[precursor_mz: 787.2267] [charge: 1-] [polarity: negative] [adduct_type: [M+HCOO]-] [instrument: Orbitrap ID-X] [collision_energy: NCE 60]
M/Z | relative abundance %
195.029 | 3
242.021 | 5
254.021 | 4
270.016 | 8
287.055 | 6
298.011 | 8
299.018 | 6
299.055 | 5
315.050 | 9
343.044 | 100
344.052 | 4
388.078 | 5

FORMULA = C33H42O19
SMILES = CC1OC(OCC2OC(Oc3c(-c4ccc(OCCO)c(OCCO)c4)oc4cc(OCCO)cc(O)c4c3=O)C(O)C(O)C2O)C(O)C(O)C1O
NAME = Troxerutin
